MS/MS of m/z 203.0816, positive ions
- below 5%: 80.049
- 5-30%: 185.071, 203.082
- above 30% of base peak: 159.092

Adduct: [M+H]+
Formulas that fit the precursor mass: C11H10N2O2 (+0.5 ppm), C8H14ClF3 (+3.5 ppm), C6H13F3N2S (-4.1 ppm); 4 CHNOPSFCl formulas within 5 ppm
So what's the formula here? C11H10N2O2
Precursor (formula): C11H11N2O2+
What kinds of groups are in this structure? carboxylic acid, pyridine
Q: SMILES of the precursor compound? O=C(O)c1cccn1Cc1ccccn1
Instrument: Orbitrap ID-X
CE: NCE 15%
